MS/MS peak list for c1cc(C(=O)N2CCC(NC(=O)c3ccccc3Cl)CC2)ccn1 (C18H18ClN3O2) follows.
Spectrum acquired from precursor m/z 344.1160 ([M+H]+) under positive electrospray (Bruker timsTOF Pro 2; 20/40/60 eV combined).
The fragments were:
m/z 78.034   9 / 79.042   19 / 80.050   48 / 106.029   21 / 111.000   16 / 135.056   41 / 138.995   100 / 189.102   20 / 344.117   100.
Collision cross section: 187.8
